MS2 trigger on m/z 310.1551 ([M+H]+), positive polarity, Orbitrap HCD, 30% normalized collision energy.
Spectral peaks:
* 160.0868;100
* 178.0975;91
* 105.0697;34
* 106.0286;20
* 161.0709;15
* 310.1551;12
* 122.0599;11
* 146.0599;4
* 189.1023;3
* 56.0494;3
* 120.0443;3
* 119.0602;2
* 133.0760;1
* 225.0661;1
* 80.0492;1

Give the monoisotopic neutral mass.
309.1477
What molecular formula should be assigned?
C18H19N3O2
What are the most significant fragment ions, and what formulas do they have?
178.0975 C9H12N3O+, 160.0868 C9H10N3+, 105.0697 C8H9+
How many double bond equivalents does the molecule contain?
11
Library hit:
3-methyl-1-[(4-methylphenyl)acetyl]-5-(3-pyridinyl)-4,5-dihydro-1H-pyrazol-5-ol
What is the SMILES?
CC1=NN(C(=O)Cc2ccc(C)cc2)C(O)(c2cccnc2)C1
